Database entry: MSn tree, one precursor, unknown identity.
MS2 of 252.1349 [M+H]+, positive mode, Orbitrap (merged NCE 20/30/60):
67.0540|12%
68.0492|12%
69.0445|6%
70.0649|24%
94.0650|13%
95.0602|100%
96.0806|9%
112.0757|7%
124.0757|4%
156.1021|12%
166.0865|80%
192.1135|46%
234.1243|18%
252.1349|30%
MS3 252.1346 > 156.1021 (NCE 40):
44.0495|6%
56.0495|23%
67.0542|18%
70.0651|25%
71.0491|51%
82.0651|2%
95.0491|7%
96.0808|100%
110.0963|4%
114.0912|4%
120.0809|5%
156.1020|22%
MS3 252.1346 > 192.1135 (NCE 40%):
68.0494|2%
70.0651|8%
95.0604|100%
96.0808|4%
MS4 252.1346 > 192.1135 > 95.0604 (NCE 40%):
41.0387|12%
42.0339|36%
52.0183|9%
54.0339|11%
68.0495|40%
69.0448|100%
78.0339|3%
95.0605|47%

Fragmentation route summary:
C12H18N3O3+ -(C4H4N2O)-> C8H14NO2+
C12H18N3O3+ -(C2H4O2)-> C10H14N3O+ -(C5H7NO)-> C5H7N2+
Formula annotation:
C12H17N3O3
Propose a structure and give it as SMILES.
CC(C(=O)N1CCCC1CC(=O)O)n1cccn1
